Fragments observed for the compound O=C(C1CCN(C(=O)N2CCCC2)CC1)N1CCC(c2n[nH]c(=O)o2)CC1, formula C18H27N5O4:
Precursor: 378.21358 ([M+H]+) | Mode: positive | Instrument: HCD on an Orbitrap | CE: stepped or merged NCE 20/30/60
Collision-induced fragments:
- STRONG (>30%): 307.14031 67.05416 264.13428 378.21338 98.05996 55.05423 170.09244
- MEDIUM (5-30%): 196.07168 263.15036 325.15061 209.12852 110.06000
